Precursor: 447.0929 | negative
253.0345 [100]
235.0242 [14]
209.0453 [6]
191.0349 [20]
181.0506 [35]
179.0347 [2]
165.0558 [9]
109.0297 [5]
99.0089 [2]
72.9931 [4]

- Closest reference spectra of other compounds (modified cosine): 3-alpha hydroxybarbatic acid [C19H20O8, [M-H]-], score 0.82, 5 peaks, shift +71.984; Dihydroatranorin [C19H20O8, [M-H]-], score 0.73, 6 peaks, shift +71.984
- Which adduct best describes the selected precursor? [M-H]-
- What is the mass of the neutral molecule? 448.1006
- Molecular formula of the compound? C21H20O11
- Which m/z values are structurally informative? 179.0347 = caffeate
- Molecule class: Cinnamic acids and derivatives / Hydroxycinnamic acids and derivatives
- Natural-product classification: Shikimates and Phenylpropanoids / Phenylpropanoids (C6-C3)
- Deduced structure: COc1ccc(C=CC(=O)OC(C(=O)O)C(O)(Cc2ccc(O)c(O)c2)C(=O)O)cc1O
- Proper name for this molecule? Cimicifugic acid B
- From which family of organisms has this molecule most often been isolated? Ranunculaceae
- Which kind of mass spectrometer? Orbitrap ID-X
- Which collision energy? NCE 20
